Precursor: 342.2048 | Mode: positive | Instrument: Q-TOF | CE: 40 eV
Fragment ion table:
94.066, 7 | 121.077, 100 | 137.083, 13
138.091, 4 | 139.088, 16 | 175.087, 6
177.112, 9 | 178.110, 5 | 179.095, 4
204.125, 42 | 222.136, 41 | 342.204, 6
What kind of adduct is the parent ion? [M+H]+. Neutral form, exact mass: 341.1964. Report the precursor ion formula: C17H24N7O+. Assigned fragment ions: 222.136 C10H16N5O+; 204.125 C10H14N5+; 178.110 C8H12N5+; 139.088 C7H11N2O+; 138.091 C8H12NO+; 121.077 C7H9N2+; 94.066 C6H8N+. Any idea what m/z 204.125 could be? C10H14N5+. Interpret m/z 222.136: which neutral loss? C7H8N2. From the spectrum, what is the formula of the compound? C17H23N7O. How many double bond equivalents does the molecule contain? 10. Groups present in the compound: aniline nitrogen, morpholine, pyrazole, pyrimidine. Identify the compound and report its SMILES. CCCc1cc(N2CCOC(Cn3cc(C)cn3)C2)n2ncnc2n1.
